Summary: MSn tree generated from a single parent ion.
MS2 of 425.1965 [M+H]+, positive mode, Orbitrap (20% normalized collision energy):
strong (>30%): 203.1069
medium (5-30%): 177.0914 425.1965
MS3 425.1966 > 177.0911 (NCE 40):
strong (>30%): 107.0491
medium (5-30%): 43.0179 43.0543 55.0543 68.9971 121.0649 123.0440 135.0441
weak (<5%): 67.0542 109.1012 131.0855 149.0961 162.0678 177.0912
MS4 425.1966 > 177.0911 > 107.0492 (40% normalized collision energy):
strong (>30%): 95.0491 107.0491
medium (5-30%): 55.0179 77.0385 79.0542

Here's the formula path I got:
C25H29O6+ -(C14H16O4)-> C11H13O2+ -(C4H6O)-> C7H7O+
1. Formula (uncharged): C25H28O6
2. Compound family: Phenylpropanoids and polyketides > Stilbenes
3. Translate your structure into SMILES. COc1c(CC(=O)c2cc3c(cc2O)OC(C)(C)C(O)C3)ccc2c1C=CC(C)(C)O2
4. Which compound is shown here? Dihydromunduletone
